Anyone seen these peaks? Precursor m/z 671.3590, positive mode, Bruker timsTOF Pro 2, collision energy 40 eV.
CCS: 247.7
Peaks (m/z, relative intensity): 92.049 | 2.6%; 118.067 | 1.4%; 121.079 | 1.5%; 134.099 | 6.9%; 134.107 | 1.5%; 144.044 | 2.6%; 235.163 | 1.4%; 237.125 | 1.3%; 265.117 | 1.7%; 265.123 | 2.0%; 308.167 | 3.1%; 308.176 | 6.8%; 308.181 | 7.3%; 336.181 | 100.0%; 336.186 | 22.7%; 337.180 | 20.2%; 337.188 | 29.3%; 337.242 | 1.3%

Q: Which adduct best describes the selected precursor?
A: [2M+H]+
Q: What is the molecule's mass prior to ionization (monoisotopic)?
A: 335.1746
Q: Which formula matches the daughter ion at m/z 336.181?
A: C19H22N5O+
Q: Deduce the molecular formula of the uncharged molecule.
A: C19H21N5O
Q: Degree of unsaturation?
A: 12
Q: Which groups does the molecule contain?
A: amide; benzene ring; pyridine
Q: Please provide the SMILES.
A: CC(C)C(c1cccnc1)N(C)C(=O)c1cccc(-n2ccnn2)c1
